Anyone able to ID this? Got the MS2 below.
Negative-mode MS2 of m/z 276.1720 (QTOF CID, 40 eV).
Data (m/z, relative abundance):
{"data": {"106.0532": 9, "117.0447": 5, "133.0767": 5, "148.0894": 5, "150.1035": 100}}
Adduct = [M-H]-
Formula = C15H23N3O2
Smiles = COC1(CC(=O)N2CCCCC2c2ncc[nH]2)CCC1
